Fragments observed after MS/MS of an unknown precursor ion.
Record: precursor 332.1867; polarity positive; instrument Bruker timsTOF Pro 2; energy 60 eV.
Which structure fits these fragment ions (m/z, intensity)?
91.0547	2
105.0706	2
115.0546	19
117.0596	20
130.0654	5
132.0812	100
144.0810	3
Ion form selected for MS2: [M+H]+
Formula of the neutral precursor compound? C19H25NO4
Suggested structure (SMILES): CCOC(=O)C1(NC(=O)COC2CCCC2)Cc2ccccc2C1
Can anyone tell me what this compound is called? ethyl 2-[2-(cyclopentyloxy)acetamido]-2,3-dihydro-1H-indene-2-carboxylate
